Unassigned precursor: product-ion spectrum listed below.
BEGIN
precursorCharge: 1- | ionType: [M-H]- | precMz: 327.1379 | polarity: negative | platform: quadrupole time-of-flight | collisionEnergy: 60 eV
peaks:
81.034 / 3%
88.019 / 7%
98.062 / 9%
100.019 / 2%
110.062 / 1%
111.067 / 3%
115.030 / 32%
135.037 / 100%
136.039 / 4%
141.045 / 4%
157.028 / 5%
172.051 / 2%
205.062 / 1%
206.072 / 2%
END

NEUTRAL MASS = 328.1448
PRECURSOR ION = C16H16FN6O-
FRAGMENTS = 141.045 C9H5N2-, 135.037 C7H4FN2-, 115.030 C7H3N2-, 111.067 C4H7N4-, 98.062 C5H8NO-, 88.019 C6H2N-, 81.034 C5H5O-
FORMULA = C16H17FN6O
RDBE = 11
GROUPS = amide; aniline nitrogen; nitrile; benzene ring; pyrrolidine; aryl fluoride
SMILES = CN(Cc1nnc[nH]1)C(=O)C1CCN(c2ccc(C#N)cc2F)C1
